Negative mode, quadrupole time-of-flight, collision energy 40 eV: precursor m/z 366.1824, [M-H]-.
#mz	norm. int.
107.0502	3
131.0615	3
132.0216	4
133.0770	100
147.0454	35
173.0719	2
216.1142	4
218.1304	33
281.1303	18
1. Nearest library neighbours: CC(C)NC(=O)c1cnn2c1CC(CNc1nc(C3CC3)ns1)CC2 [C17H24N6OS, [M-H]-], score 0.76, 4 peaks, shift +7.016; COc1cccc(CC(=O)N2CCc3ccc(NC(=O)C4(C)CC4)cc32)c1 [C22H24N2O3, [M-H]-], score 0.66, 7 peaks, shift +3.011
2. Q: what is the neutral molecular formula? C21H25N3O3
3. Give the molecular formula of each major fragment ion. 218.1304 C12H16N3O-; 147.0454 C9H7O2-; 133.0770 C8H9N2-
4. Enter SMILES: C(C(=O)Nc1ccc2c(c1)N(C(=O)Cc1cccc(OC)c1)CC2)C(C)N
